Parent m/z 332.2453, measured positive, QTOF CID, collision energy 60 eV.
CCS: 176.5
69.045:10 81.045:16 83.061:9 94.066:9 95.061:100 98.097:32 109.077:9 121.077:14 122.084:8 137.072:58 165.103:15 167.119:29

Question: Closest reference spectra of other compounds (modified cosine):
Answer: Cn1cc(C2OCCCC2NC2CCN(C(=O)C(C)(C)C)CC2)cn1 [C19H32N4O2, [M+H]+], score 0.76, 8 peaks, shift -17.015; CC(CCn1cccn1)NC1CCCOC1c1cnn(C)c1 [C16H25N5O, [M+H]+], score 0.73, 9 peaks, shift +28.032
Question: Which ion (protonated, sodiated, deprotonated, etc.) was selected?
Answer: [M+H]+
Question: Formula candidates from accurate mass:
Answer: C18H29N5O (+2.5 ppm), C17H34ClN3O (-3.1 ppm), C18H37NS2 (+3.9 ppm), C13H29F4N5 (+6.4 ppm), C15H33N5OS (-7.7 ppm); 8 CHNOPSFCl formulas within 10 ppm
Question: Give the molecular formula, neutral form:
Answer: C18H29N5O
Question: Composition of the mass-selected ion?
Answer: C18H30N5O+
Question: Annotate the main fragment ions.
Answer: 167.119 C9H15N2O+, 165.103 C9H13N2O+, 137.072 C7H9N2O+, 121.077 C7H9N2+, 98.097 C6H12N+, 95.061 C5H7N2+, 81.045 C4H5N2+, 69.045 C3H5N2+
Question: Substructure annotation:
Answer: secondary amine, pyrazole
Question: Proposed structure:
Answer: CC(C)C(Cn1cccn1)NCC1CCCOC1c1ccnn1C
Question: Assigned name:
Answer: [3-methyl-1-(1H-pyrazol-1-yl)butan-2-yl]({[(2R,3S)-2-(1-methyl-1H-pyrazol-5-yl)oxan-3-yl]methyl})amine
